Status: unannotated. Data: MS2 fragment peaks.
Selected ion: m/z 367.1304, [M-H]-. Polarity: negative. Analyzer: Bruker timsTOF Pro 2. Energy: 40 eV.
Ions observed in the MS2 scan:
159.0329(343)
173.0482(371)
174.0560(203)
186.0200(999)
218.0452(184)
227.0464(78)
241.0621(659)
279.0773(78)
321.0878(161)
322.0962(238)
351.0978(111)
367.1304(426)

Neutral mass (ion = [M-H]-): 367.1304 + 1.0073 = 368.1377 Da.
Filtering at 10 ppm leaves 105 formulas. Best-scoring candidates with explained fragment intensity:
C12H22ClFN6O4 +0.5 ppm, 100%
C13H20N8O3S -0.6 ppm, 100%
C20H20N2O5 +1.2 ppm, 100%
C18H22F2N2O2S +1.8 ppm, 100%
Rather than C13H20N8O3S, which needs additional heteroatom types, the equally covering C20H20N2O5 is selected (+1.2 ppm, RDBE 12).
The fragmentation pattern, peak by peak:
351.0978 C19H15N2O5-, loss of CH4
322.0962 C18H14N2O4-, loss of C2H5O
321.0878 C18H13N2O4-, loss of C2H6O
241.0621 C13H9N2O3-, loss of C7H10O2
227.0464 C12H7N2O3-, loss of C8H12O2
186.0200 C10H4NO3-, loss of C10H15NO2
174.0560 C10H8NO2-, loss of C10H11NO3
173.0482 C10H7NO2-, loss of C10H12NO3
159.0329 C9H5NO2-, loss of C11H14NO3
Substructures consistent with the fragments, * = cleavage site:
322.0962 *c1ccc2c(O)c(C(=O)N3CCOC(c4ccc(*)o4)C3)cnc2c1
321.0878 *c1ccc2c(O)c(C(=O)N3CCOC(c4ccc(*)o4)C3)cnc2c1
186.0200 *Oc1ccc2c(O)c(C(*)=O)cnc2c1
174.0560 *c1cnc2cc(OC)ccc2c1O
Conclusion: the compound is COc1ccc2c(O)c(C(=O)N3CCOC(c4ccc(C)o4)C3)cnc2c1, formula C20H20N2O5.
